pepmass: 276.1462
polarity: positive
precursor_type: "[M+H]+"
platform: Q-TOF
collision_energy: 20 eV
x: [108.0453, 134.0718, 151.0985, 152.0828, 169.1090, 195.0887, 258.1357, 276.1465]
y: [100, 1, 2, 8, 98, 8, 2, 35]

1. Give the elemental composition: C13H17N5O2
2. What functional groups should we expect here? amide
3. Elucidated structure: Cc1[nH]ccc1C(=O)NCC1CCC(c2ncn[nH]2)O1
